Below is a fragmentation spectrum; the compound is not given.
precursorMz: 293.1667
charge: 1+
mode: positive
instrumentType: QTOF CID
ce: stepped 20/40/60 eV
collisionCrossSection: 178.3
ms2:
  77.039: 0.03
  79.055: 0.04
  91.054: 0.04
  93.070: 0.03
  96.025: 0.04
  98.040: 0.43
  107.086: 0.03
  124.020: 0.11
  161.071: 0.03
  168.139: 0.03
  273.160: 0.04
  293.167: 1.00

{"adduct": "[M+H]+", "neutral_losses": "FH (hydrogen fluoride) to 273.160", "formula": "C16H21FN2O2", "smiles": "C1CC(O)CCC12CCN(C(=O)c1ccncc1F)CC2"}
